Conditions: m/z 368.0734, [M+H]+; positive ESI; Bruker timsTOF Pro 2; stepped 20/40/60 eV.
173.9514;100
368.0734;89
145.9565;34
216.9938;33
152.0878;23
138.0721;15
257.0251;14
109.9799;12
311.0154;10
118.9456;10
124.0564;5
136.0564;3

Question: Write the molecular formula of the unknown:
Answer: C17H16Cl2FN3O
Question: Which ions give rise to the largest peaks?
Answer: 257.0251 C11H11Cl2N2O+; 216.9938 C8H7Cl2N2O+; 173.9514 C6H2Cl2NO+; 152.0878 C9H11FN+; 138.0721 C8H9FN+
Question: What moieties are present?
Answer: amide, aniline nitrogen, benzene ring, pyridine, piperazine, aryl fluoride, aryl chloride
Question: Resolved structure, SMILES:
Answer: CC1CN(c2ccccc2F)CCN1C(=O)c1c(Cl)cncc1Cl
